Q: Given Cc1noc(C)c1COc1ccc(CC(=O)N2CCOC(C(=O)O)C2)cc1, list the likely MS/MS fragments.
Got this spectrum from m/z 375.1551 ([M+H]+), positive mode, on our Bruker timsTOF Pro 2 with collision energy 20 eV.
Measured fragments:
**s (over 30%)** 110.0605 / 132.0661 / 375.1558
**m (5 to 30%)** 216.1031 / 244.0976 / 266.1035 / 329.1503
**w (up to 5%)** 86.0606 / 107.0495
CCS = 173.7
